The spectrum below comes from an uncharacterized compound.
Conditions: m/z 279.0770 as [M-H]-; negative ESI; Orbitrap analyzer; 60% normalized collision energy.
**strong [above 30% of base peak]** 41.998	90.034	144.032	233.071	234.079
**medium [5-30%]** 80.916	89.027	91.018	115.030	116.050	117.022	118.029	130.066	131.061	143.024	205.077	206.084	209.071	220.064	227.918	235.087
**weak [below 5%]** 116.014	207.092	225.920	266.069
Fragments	235.087 C15H11N2O-, 234.079 C15H10N2O-, 233.071 C15H9N2O-, 206.084 C14H10N2-, 144.032 C8H4N2O-, 143.024 C8H3N2O-, 131.061 C8H7N2-, 91.018 C6H3O-
Neutral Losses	CO2 (carbon dioxide) to 235.087, CH2O2 (formic acid (or H2O + CO)) to 233.071
Formula	C16H12N2O3
Smiles	Cc1ccc(-c2noc(-c3ccc(C(=O)O)cc3)n2)cc1
